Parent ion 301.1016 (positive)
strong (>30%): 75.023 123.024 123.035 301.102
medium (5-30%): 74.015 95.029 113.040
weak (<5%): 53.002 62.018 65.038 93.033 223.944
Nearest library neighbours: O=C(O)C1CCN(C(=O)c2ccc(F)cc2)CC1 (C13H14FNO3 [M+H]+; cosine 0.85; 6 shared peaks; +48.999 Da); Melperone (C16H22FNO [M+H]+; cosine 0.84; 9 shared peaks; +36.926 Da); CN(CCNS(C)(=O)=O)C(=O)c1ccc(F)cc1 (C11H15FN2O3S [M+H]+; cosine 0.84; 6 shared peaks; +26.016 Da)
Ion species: [M+H]+
What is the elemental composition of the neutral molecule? C13H17FN2O3S
Precursor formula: C13H18FN2O3S+
Fragment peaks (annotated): 123.024 C7H4FO+; 95.029 C6H4F+; 75.023 C6H3+; 74.015 C6H2+
Rings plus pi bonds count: 6
SMILES: CS(=O)(=O)N1CCCN(C(=O)c2ccccc2F)CC1
Instrument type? Orbitrap ID-X, MSn scans merged into one pseudo-MS2
Which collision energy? NCE 20/30/40/60 merged
